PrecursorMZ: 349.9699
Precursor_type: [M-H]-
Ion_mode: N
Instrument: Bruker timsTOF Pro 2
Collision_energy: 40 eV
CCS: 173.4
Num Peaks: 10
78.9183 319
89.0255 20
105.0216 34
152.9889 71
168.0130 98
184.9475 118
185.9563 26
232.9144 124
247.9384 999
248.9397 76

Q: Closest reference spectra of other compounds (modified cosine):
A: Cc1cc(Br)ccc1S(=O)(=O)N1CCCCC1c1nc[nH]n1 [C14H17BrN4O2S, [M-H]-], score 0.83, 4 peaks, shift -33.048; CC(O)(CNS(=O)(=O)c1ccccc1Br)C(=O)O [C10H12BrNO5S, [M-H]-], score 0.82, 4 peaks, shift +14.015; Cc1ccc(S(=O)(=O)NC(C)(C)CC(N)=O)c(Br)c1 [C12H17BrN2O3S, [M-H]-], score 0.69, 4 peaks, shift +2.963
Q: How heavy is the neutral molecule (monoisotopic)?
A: 350.9776
Q: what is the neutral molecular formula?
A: C11H14BrNO5S
Q: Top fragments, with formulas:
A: 247.9384 C7H7BrNO2S-, 168.0130 C7H6NO2S-, 78.9183 Br-
Q: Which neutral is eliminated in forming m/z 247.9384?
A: C4H6O3
Q: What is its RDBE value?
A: 5
Q: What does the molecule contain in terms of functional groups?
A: carboxylic acid, sulfone, alcohol, aniline nitrogen, benzene ring, aryl bromide
Q: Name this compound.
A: 3-[(2-bromo-6-methanesulfonylphenyl)amino]-2-hydroxy-2-methylpropanoic acid
Q: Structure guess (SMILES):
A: CC(O)(CNc1c(Br)cccc1S(C)(=O)=O)C(=O)O
